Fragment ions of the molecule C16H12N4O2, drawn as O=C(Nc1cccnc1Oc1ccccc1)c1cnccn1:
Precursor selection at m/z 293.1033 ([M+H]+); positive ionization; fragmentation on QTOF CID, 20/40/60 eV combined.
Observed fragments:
77.039:76[C6H5+] 79.029:463[C4H3N2+] 107.025:88[C5H3N2O+] 115.055:166 130.066:48 142.064:48[C10H8N+] 157.076:97[C10H9N2+] 199.062:100[C10H7N4O+] 213.067:234[C12H9N2O2+] 247.098:50[C15H11N4+] 275.093:400[C16H11N4O+] 293.104:999[C16H13N4O2+]
